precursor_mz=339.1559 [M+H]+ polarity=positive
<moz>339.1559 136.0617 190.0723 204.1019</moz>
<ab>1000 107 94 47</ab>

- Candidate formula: C17H18N6O2
- Report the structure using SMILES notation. Nc1ncnc2c1ncn2CCC(=O)NC1COc2ccccc2C1
- Which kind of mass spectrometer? Orbitrap ID-X
- Which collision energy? NCE 15
